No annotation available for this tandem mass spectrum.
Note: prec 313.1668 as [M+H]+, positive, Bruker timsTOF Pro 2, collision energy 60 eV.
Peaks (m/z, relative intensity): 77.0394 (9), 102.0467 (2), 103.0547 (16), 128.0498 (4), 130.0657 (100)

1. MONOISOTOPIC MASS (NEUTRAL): 312.1586
2. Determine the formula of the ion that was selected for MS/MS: C17H21N4O2+
3. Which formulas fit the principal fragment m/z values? 130.0657 C9H8N+; 128.0498 C9H6N+; 77.0394 C6H5+
4. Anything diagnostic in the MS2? 77.0394 = phenyl
5. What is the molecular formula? C17H20N4O2
6. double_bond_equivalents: 10
7. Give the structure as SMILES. c1(C2CCC(CNCc3cccc4cc[nH]c34)O2)nc(C)no1
